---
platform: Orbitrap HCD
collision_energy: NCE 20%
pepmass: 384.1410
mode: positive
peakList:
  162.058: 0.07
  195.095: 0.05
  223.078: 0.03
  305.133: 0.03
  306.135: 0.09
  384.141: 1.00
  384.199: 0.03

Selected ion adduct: [M+H-H2O]+. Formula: C17H27N3O4S2. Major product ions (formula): 305.133 C16H21N2O2S+, 195.095 C10H15N2S+, 162.058 C6H12NO2S+. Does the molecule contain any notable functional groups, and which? amide; alcohol; tertiary amine; sulfonamide; piperidine; piperazine; thiophene. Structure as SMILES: O=S(C)(=O)N1CCC(C(=O)N2CCN(CC(O)c3cccs3)CC2)CC1.
